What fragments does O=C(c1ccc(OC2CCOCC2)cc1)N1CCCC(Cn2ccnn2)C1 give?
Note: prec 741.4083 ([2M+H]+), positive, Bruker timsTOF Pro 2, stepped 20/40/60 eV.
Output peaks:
+++, over 30%: [121.029; 205.086; 371.208]
++, 5 to 30%: [302.175]
